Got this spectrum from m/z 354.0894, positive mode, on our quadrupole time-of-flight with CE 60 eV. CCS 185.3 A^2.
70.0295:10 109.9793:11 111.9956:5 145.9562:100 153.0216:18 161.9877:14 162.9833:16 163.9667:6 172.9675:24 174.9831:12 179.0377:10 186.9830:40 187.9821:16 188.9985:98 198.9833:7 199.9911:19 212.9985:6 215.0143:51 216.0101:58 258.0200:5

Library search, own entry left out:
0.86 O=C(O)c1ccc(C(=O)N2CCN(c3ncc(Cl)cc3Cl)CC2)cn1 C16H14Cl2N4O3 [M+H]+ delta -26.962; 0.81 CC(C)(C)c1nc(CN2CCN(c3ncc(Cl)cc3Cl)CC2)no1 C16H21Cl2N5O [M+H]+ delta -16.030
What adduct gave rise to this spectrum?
[M+H]+
Formula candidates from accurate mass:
C15H17Cl2N5O (+3.1 ppm), C10H22ClF2N3O2S2 (+3.2 ppm), C16H9F2N7O (-4.4 ppm), C13H18F3N3OS2 (-6.3 ppm), C19H13F2N3S (+6.5 ppm); 109 CHNOPSFCl formulas within 10 ppm
Molecular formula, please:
C15H17Cl2N5O
For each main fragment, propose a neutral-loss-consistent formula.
216.0101 C8H8Cl2N3+; 188.9985 C7H7Cl2N2+; 145.9562 C5H2Cl2N+
Compound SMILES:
Clc1cc(Cl)cnc1N1CCN(C(=O)CCn2ccnc2)CC1
